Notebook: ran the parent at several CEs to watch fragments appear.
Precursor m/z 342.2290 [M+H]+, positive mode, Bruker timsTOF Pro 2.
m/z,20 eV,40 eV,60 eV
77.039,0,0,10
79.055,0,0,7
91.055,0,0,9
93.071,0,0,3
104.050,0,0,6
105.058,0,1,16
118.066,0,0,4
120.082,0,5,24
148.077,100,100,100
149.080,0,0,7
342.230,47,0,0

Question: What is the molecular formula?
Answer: C19H27N5O
Question: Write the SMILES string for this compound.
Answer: CC(C)n1cnnc1C1CCCN(C(=O)c2ccc(N(C)C)cc2)C1
